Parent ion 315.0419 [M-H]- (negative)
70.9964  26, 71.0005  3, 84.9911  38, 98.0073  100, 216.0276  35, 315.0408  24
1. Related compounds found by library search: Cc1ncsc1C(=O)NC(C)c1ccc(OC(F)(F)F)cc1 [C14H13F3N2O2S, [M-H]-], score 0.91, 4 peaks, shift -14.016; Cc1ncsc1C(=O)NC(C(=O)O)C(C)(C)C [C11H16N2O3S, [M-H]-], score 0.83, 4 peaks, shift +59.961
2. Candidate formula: C13H11F3N2O2S
3. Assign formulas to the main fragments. 216.0276 C9H5F3NO2-, 98.0073 C4H4NS-, 84.9911 CF3O-
4. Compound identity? 4-methyl-N-{[2-(trifluoromethoxy)phenyl]methyl}-1,3-thiazole-5-carboxamide
5. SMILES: Cc1ncsc1C(=O)NCc1ccccc1OC(F)(F)F
6. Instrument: Bruker timsTOF Pro 2
7. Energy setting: 20 eV
8. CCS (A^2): 167.3
